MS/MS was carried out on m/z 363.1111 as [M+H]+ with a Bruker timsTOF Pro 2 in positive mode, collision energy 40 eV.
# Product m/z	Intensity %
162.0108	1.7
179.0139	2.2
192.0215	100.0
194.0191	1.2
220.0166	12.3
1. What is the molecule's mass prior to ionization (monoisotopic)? 362.1033
2. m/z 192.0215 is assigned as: C10H7ClNO+
3. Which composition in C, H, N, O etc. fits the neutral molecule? C18H19ClN2O4
4. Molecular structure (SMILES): O=C(COc1ccc(Cl)c2cccnc12)NC1CCC(C(=O)O)CC1
5. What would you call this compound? 4-{2-[(5-chloroquinolin-8-yl)oxy]acetamido}cyclohexane-1-carboxylic acid
